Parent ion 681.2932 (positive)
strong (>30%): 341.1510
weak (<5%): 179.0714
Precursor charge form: [2M+H]+. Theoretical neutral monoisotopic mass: 340.1423. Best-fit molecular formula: C19H20N2O4. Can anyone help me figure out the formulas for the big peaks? 341.1510 C19H21N2O4+. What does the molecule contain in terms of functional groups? amide; lactam; methoxy; benzene ring. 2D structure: O=C(Nc1ccc2c(c1)CCNC2=O)c1ccc(OC)c(OC)c1C. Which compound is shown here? 3,4-dimethoxy-2-methyl-N-(1-oxo-1,2,3,4-tetrahydroisoquinolin-6-yl)benzamide. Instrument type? Bruker timsTOF Pro 2. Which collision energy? 40 eV. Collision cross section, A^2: 258.0.
